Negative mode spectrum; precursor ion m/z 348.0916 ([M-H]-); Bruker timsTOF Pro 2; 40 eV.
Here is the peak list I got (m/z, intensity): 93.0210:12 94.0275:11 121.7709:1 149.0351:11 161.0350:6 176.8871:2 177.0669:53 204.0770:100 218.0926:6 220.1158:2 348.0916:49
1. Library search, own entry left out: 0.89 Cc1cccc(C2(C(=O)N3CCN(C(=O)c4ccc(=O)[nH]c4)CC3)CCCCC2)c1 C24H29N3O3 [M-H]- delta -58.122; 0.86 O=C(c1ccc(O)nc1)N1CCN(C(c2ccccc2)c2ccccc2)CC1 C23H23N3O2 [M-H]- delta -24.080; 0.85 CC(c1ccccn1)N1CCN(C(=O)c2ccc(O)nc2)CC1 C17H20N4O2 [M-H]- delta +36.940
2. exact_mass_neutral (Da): 349.0993
3. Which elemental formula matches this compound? C17H17ClFN3O2
4. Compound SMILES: O=C(c1ccc(=O)[nH]c1)N1CCN(Cc2cc(Cl)ccc2F)CC1
